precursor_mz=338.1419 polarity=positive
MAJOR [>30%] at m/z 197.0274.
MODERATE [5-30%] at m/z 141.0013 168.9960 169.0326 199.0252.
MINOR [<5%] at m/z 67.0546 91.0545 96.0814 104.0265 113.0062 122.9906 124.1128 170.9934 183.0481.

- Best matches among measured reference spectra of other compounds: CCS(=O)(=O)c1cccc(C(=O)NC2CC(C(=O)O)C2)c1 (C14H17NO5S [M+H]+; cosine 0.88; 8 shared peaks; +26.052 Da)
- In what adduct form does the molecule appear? [M+H]+
- From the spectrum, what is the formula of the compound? C17H23NO4S
- Unsaturation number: 7
- Moieties: amide, sulfone, benzene ring, morpholine
- Report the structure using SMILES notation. c1c(C(=O)N2CC(C)OC3(CCC3)C2)cccc1S(=O)(=O)CC
- Instrument: Bruker timsTOF Pro 2
- CE: 40 eV
- Collision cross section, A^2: 181.8
